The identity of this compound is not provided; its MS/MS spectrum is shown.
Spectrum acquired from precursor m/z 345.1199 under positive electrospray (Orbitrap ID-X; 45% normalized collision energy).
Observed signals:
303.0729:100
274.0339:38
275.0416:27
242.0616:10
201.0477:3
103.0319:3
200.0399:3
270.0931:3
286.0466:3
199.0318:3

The [M+H]+ assignment implies a neutral mass of 345.1199 - 1.0073 = 344.1126 Da.
37 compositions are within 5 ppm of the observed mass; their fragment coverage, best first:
C17H20N4S2 -0.9 ppm, 100%
C16H22ClFN2OS +0.2 ppm, 97%
C15H22FN2O2PS +0.8 ppm, 95%
C18H26Cl2S -1.8 ppm, 92%
Fragments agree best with C17H20N4S2, which has 10 rings plus double bonds and a -0.9 ppm error.
Fragment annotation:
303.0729 C14H15N4S2+, loss of propene (C3H6)
275.0416 C12H11N4S2+, loss of C5H10
274.0339 C12H10N4S2+, loss of C5H11
242.0616 C12H10N4S+, loss of C5H11S
Fragment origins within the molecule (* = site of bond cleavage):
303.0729 *Sc1nnc(-c2cc(-c3ccccc3)sc2N)n1CC
275.0416 *Sc1nnc(-c2cc(-c3ccccc3)sc2N)n1*
274.0339 *Sc1nnc(-c2cc(-c3ccccc3)sc2N)n1*
242.0616 *c1nnc(-c2cc(-c3ccccc3)sc2N)n1*
Annotation: CCn1c(SC(C)C)nnc1-c1cc(-c2ccccc2)sc1N, C17H20N4S2
